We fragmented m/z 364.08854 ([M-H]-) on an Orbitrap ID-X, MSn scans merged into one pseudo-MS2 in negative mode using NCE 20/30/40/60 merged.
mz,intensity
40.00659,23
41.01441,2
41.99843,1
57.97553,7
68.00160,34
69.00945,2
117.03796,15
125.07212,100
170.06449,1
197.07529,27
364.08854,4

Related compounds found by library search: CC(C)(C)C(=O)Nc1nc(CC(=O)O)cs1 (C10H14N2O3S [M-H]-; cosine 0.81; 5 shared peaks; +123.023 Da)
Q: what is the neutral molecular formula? C17H20ClN3O2S
Best-matching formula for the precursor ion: C17H19ClN3O2S-
For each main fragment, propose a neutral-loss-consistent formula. 197.07529 C9H13N2OS-
Q: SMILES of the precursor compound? Cc1ccc(NC(=O)Cc2csc(NC(=O)C(C)(C)C)n2)cc1Cl
Which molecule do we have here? N-(4-{[(3-chloro-4-methylphenyl)carbamoyl]methyl}-1,3-thiazol-2-yl)-2,2-dimethylpropanamide
